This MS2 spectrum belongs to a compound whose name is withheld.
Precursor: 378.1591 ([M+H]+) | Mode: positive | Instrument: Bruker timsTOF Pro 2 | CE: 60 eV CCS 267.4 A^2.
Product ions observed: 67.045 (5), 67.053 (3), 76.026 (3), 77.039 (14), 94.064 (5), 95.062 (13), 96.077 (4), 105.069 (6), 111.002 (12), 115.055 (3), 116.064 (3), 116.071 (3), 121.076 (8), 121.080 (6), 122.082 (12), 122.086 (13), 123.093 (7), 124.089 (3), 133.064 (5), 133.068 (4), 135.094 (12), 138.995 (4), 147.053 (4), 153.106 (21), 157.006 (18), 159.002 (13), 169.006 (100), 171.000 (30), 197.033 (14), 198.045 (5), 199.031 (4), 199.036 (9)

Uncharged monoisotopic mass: 377.1506. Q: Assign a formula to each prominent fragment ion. 169.006 C8H6ClO2+, 157.006 C7H6ClO2+, 123.093 C7H11N2+, 122.086 C7H10N2+, 121.076 C7H9N2+, 111.002 C6H4Cl+, 95.062 C5H7N2+, 77.039 C6H5+. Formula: C19H24ClN3O3. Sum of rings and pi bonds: 9. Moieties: secondary amine, benzene ring, pyrazole, aryl chloride. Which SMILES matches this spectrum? c1nn(C)cc1C1OCCC1CNCc1cc(Cl)c2c(c1)OCCCO2.
